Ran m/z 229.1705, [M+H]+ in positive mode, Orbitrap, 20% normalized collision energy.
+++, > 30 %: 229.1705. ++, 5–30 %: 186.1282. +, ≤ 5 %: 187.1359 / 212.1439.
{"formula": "C15H20N2", "precursor_ion": "C15H21N2+", "name": "Vabicaserin", "smiles": "N1CCN2CC3CCCC3c3cccc(c32)C1"}
